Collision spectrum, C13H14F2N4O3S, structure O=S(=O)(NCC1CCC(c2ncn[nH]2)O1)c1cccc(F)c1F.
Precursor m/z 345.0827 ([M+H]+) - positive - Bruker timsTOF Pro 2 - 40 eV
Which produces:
strong, over 30% at m/z 108.0567, 122.0721, 133.0645, 134.0720, 176.9828 [C6H3F2O2S+].
medium, 5 to 30% at m/z 80.0501, 83.0483 [C5H7O+], 96.0561 [C4H6N3+], 98.0355, 110.0720, 113.0205 [C6H3F2+], 120.0566, 135.0703, 141.0267, 149.0830, 150.0907, 152.0827, 206.0086 [C7H6F2NO2S+].
weak, up to 5% at m/z 107.0612, 232.0245 [C9H8F2NO2S+].
CCS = 172.2
